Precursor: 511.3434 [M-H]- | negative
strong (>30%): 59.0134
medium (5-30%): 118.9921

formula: C32H48O5
fragments: 59.0134 C2H3O2-
smiles: C1CC2(C)C(=CC(=O)C3C4(C)CCC(OC(C)=O)C(C)(C(=O)O)C4CCC32C)C2C(C)C(C)CCC12C
name: AKBA
reported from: Boswellia sacra, Boswellia serrata and others
instrument: Orbitrap ID-X
collision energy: NCE 60
